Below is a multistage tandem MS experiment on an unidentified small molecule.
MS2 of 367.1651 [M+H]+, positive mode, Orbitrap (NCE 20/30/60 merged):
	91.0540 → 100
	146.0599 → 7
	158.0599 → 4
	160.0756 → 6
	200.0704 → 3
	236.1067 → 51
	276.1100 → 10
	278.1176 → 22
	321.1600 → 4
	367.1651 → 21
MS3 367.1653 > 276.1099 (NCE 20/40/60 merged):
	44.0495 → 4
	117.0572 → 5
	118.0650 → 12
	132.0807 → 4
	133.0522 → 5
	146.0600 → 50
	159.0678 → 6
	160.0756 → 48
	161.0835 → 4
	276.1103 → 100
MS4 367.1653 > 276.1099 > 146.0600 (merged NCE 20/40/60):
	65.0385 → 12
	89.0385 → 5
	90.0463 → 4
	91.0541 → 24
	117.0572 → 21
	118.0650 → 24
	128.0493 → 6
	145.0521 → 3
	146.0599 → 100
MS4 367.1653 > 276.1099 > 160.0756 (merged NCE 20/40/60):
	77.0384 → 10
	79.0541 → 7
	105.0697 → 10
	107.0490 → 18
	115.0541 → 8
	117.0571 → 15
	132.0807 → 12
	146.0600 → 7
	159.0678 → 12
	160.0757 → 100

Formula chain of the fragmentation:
C21H23N2O4+ -(C7H7)-> C14H16N2O4+ -(C5H8NO3)-> C9H8NO+
C21H23N2O4+ -(C7H7)-> C14H16N2O4+ -(C4H6NO3)-> C10H10NO+
formula: C21H22N2O4
smiles: c12cc(OCc3ccccc3)ccc1ccn2CCC(=O)NC(C)C(=O)O
